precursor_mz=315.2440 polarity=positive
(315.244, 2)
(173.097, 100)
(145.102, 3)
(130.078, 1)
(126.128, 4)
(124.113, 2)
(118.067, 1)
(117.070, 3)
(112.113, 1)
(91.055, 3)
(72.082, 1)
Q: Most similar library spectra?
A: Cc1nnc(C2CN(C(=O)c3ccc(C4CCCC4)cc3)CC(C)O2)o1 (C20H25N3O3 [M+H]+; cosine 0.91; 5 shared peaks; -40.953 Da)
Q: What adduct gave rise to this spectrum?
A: [M+H]+
Q: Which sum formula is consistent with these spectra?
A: C20H30N2O
Q: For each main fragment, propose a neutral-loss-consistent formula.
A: 173.097 C12H13O+, 126.128 C8H16N+, 91.055 C7H7+
Q: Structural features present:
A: amide, tertiary amine, benzene ring, piperidine
Q: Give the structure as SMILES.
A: CCN1CCCC(CNC(=O)c2ccc(C3CCCC3)cc2)C1
Q: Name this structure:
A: 4-cyclopentyl-N-[(1-ethylpiperidin-3-yl)methyl]benzamide
Q: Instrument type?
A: Bruker timsTOF Pro 2
Q: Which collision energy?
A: 40 eV
Q: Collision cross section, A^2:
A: 193.3
